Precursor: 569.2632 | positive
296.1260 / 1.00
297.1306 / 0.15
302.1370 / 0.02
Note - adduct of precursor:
[2M+Na]+
Top-ranked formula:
C16H19NO3
Which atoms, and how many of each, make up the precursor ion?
C32H38N2NaO6+
Instrument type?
Bruker timsTOF Pro 2
Energy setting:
20 eV
CCS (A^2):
236.5
